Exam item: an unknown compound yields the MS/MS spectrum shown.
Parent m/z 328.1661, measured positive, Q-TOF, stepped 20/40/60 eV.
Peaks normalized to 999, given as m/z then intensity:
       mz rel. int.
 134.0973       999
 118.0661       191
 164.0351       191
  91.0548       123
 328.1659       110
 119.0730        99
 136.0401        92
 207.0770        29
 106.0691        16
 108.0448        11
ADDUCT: [M+H]+
FORMULA: C18H21N3O3
SMILES: Cc1ncc(C(=O)O)cc1C(=O)N(C)Cc1ccccc1N(C)C
